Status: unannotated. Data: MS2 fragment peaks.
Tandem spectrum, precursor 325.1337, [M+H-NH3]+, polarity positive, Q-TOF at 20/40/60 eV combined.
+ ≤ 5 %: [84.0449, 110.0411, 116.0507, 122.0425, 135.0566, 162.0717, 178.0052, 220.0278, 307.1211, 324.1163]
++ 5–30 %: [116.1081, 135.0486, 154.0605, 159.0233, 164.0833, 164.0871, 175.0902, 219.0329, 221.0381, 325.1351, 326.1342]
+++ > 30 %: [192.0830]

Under [M+H-NH3]+, neutral M equals 325.1337 + 16.0193 = 341.1530 Da.
Of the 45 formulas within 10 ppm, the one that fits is C19H20FN3O2 (-2.9 ppm, RDBE 11).
Subformula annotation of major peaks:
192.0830 C11H11FNO+, loss of C8H7NO
164.0871 C10H11FN+, loss of C9H7NO2
135.0486 C8H6FN+, loss of C11H12NO2
110.0411 C6H5FN+, loss of C13H13NO2
Q: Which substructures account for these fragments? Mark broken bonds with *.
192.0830 *C(=O)c1ccc(N2CCCC2)c(F)c1
164.0871 *c1ccc(N2CCCC2)c(F)c1
The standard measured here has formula C19H20FN3O2 and structure Cc1c(NC(=O)c2ccc(N3CCCC3)c(F)c2)cccc1C(N)=O.
